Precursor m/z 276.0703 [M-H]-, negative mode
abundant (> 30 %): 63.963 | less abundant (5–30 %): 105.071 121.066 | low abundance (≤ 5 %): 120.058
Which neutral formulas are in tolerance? C14H15NO3S (+1.1 ppm), C7H12FN7O2S (+6.7 ppm), C8H17F2NO5S (-7.1 ppm); 30 CHNOPSFCl formulas within 10 ppm
Neutral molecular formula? C14H15NO3S
Annotated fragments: 105.071 C8H9-; 63.963 O2S-
Structural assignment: Cc1ccc(S(=O)(=O)Nc2ccccc2O)c(C)c1
MS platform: Bruker timsTOF Pro 2
CE: 60 eV
Collision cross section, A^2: 160.6
